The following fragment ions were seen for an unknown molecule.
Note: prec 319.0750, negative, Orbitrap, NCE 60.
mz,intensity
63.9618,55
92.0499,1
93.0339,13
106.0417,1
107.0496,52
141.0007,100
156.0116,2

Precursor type [M-H]-; M(neutral) = 319.0750 + 1.0073 = 320.0823 Da.
Within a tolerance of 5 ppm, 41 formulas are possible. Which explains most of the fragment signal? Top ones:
C10H17ClN6O2S +0.2 ppm, 100%
C9H17N6O3PS +0.7 ppm, 100%
C15H16N2O4S -2.5 ppm, 100%
Equal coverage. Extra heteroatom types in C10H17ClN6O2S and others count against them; C15H16N2O4S stands (-2.5 ppm, RDBE 9).
Going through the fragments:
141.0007 C6H5O2S-, loss of C9H10N2O2
107.0496 C7H7O-, loss of C8H8N2O3S
93.0339 C6H5O-, loss of C9H10N2O3S
63.9618 O2S-, loss of C15H15N2O2
Everything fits 2-(2-methylphenoxy)-N'-(phenylsulfonyl)acetohydrazide, C15H16N2O4S, SMILES Cc1ccccc1OCC(=O)NNS(=O)(=O)c1ccccc1.
